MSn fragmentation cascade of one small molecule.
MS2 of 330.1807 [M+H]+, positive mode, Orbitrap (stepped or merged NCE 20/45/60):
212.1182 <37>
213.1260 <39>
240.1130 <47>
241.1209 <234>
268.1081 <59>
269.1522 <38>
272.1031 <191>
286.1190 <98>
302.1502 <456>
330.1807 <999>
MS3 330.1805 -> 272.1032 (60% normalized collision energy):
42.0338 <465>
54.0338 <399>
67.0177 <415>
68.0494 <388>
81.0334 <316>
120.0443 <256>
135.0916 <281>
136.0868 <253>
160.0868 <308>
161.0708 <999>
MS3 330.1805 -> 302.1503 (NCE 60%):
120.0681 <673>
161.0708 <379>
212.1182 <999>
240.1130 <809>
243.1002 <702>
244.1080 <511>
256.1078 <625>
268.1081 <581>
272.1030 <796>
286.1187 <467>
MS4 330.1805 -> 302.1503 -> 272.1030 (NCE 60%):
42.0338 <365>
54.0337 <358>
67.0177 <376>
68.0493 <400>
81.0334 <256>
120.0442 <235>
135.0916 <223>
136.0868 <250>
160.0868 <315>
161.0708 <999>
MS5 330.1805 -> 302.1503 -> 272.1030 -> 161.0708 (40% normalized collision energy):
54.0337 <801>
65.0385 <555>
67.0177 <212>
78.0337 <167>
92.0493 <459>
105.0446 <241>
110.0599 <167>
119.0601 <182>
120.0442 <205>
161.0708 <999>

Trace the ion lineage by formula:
C18H24N3O3+ -(C4H10)-> C14H14N3O3+
C18H24N3O3+ -(C2H4)-> C16H20N3O3+ -(C2H6)-> C14H14N3O3+
Formula: C18H23N3O3
Smiles: COc1cc(Nc2cc(C3CCC3)nc(C)n2)cc(OC)c1OC
